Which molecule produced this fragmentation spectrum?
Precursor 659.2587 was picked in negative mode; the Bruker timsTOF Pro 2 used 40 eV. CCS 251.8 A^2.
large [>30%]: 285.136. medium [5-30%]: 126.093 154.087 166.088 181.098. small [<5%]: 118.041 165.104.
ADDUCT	[2M-H]-
FORMULA	C16H18N4O4
SMILES	O=C(O)C(C(=O)NCc1nc(-c2ccncc2)no1)C1CCCC1
